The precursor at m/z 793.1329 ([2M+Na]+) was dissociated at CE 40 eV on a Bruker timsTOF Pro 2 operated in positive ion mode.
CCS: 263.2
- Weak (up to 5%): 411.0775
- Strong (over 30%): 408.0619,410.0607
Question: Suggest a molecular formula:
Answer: C15H19ClF3NO3S
Question: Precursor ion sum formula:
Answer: C30H38Cl2F6N2NaO6S2+
